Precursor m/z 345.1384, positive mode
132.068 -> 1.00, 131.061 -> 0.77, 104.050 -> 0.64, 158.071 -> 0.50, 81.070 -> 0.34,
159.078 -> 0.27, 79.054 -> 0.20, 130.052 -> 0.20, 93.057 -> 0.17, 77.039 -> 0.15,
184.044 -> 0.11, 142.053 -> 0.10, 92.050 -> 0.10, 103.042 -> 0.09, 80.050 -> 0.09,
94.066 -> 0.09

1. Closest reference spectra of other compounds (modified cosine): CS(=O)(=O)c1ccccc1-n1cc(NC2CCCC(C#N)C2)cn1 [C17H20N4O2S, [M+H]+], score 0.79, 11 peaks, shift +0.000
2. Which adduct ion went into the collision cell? [M+H]+
3. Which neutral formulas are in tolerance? C18H26Cl2O2 (+0.4 ppm), C17H20N4O2S (+1.2 ppm), C14H21ClF4N2O (+9.5 ppm); 72 CHNOPSFCl formulas within 10 ppm
4. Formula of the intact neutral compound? C17H20N4O2S
5. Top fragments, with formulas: 158.071 C9H8N3+, 132.068 C8H8N2+, 131.061 C8H7N2+, 130.052 C8H6N2+, 104.050 C7H6N+, 93.057 C6H7N+, 81.070 C6H9+, 79.054 C6H7+
6. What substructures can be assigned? sulfone; nitrile; benzene ring; pyrazole
7. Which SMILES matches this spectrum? C1CC(C#N)CCC1Nc1cnn(-c2ccccc2S(C)(=O)=O)c1
8. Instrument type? Bruker timsTOF Pro 2
9. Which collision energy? 60 eV
10. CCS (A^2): 184.7
